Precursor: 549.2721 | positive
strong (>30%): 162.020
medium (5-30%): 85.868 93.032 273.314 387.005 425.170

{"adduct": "[2M+H]+", "formula": "C15H18N2O3", "groups": "amide; benzene ring", "smiles": "c1cc(C(=O)NCC2(C(C)C)CC2)c2[nH]c(=O)oc2c1", "name": "2-oxo-N-{[1-(propan-2-yl)cyclopropyl]methyl}-2,3-dihydro-1,3-benzoxazole-4-carboxamide", "instrument": "Bruker timsTOF Pro 2", "collision_energy": "60 eV", "ccs": "244.6"}
